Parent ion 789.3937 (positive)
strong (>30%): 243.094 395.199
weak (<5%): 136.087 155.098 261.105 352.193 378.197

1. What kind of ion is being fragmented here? [2M+H]+
2. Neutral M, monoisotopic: 394.1917
3. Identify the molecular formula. C21H23FN6O
4. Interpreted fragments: 395.199 C21H24FN6O+
5. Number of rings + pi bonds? 13
6. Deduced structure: Cc1nnc2n1CC(NC(=O)c1nn(-c3cccc(F)c3)c3c1CCCC3)CC2
7. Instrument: Bruker timsTOF Pro 2
8. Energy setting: 60 eV
9. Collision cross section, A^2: 272.0
